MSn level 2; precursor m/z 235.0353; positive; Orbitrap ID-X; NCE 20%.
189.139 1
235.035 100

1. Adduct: [M+H]+
2. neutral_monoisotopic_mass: 234.0277
3. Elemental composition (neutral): C10H6N2O5
